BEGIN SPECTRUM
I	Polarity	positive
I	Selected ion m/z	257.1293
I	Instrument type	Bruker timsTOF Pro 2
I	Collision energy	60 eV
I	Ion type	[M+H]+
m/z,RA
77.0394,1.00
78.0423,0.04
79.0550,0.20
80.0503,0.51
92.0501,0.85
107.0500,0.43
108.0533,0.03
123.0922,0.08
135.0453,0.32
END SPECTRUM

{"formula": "C15H16N2O2", "smiles": "Cc1ccc(O)c(C(=O)N(C)Cc2ccccn2)c1"}
